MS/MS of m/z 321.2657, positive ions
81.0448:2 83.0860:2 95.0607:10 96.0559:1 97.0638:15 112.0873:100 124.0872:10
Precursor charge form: [M+H]+
Candidate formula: C18H32N4O
Fragment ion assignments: 112.0873 C5H10N3+, 97.0638 C6H9O+, 95.0607 C5H7N2+
From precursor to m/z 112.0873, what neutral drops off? C13H23NO
Give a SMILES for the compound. Cc1cc(NC(=O)CNC(C)(C)CC2CCCCCC2)n(C)n1
Instrument: Bruker timsTOF Pro 2
CE: 60 eV
Collision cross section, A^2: 186.0
